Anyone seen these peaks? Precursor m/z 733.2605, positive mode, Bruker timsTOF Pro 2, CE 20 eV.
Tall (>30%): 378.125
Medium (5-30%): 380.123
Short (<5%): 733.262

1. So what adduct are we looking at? [2M+Na]+
2. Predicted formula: C19H21N3O2S
3. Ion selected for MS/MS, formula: C38H42N6NaO4S2+
4. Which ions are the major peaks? 378.125 C19H21N3NaO2S+
